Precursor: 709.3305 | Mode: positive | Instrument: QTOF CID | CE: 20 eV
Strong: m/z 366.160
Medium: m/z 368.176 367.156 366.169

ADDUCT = [2M+Na]+
FORMULA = C19H25N3OS
PRECURSOR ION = C38H50N6NaO2S2+
